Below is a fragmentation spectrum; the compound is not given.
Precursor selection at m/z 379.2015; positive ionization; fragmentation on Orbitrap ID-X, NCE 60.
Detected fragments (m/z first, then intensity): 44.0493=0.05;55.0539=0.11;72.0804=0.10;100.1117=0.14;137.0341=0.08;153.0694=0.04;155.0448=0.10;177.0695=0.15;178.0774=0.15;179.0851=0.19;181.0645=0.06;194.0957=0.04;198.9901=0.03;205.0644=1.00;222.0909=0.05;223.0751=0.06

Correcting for [M+H]+, the parent compound comes out at 379.2015 - 1.0073 = 378.1942 Da.
5 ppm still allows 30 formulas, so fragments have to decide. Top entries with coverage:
C23H26N2O3 -0.3 ppm, 99%
C14H28FN6O3P -0.6 ppm, 72%
C13H24F2N8O3 +0.7 ppm, 85%
Top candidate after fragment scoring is C23H26N2O3 at -0.3 ppm with RDBE 12.
MS2 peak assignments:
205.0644 C15H9O+, loss of C8H18N2O2
179.0851 C14H11+, loss of C9H16N2O3
178.0774 C14H10+, loss of C9H17N2O3
177.0695 C14H9+, loss of C9H18N2O3
155.0448 C6H7N2O3+, loss of C17H20
137.0341 C6H5N2O2+, loss of C17H22O
55.0539 C4H7+, loss of C19H20N2O3
Give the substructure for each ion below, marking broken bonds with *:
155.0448 *OC(=O)C1=C(C)NC(=O)NC1*
137.0341 *C(=O)C1=C(C)NC(=O)NC1*
The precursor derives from cycloheptyl 6-methyl-4-(1-naphthyl)-2-oxo-1,2,3,4-tetrahydro-5-pyrimidinecarboxylate (C23H26N2O3), SMILES CC1=C(C(=O)OC2CCCCCC2)C(c2cccc3ccccc23)NC(=O)N1.
